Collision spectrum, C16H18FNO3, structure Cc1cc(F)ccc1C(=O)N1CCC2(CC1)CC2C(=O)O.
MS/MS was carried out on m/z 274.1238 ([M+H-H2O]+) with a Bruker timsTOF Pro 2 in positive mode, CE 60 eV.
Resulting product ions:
strong (>30%): 109.045 [C7H6F+]
medium (5-30%): 83.029 137.043
weak (<5%): 89.041
